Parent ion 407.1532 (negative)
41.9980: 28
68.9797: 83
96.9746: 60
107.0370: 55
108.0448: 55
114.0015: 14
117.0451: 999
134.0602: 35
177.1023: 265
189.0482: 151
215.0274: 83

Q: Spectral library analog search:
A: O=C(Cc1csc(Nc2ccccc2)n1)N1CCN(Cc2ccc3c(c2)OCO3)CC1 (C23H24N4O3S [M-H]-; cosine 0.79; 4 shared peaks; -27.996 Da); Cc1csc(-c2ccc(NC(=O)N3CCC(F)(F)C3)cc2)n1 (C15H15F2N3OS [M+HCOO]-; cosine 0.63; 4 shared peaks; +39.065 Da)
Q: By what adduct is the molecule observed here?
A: [M-H]-
Q: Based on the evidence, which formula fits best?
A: C22H24N4O2S
Q: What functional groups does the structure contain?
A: amide; methoxy; aniline nitrogen; benzene ring; piperazine; thiazole
Q: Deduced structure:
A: COc1ccccc1N1CCN(C(=O)Cc2csc(Nc3ccccc3)n2)CC1
Q: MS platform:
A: Orbitrap ID-X
Q: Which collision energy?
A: NCE 60%
